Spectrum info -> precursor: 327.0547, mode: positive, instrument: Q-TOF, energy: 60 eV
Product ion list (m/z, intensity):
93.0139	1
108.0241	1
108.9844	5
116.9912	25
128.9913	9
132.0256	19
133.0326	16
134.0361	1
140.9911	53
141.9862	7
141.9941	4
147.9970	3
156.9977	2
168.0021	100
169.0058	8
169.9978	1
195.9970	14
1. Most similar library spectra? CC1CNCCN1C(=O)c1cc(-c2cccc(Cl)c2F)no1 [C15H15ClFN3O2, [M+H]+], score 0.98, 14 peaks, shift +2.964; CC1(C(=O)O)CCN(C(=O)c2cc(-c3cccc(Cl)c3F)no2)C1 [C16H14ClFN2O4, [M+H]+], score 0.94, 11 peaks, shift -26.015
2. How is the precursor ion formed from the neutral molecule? [M+H]+
3. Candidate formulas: C14H12ClFN2O4 (+1.4 ppm), C13H12F5O2P (-6.4 ppm), C14H12ClF5O (-6.9 ppm); 101 CHNOPSFCl formulas within 10 ppm
4. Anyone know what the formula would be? C14H12ClFN2O4
5. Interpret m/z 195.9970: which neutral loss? C5H9NO3
6. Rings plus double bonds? 9
7. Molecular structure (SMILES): O=C(c1cc(-c2cccc(Cl)c2F)no1)N1CC(O)C(O)C1
